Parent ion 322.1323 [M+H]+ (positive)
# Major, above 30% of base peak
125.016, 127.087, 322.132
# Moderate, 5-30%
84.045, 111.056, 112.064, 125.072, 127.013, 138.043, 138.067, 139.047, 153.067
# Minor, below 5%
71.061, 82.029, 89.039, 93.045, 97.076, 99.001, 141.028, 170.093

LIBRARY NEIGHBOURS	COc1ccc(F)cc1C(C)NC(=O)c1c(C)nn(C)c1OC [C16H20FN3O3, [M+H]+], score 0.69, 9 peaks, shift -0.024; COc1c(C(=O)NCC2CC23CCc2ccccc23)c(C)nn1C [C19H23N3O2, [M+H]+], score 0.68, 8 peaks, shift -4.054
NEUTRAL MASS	321.1244
FORMULA	C16H20ClN3O2
FRAGMENTS	138.067 C6H8N3O+, 127.087 C6H11N2O+, 125.072 C6H9N2O+, 125.016 C7H6Cl+, 112.064 C5H8N2O+
DIAGNOSTIC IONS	125.016 = chlorobenzyl
SMILES	COc1c(C(=O)NC(C)Cc2ccccc2Cl)c(C)nn1C
INSTRUMENT	Bruker timsTOF Pro 2
COLLISION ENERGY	20/40/60 eV combined
CCS	172.5
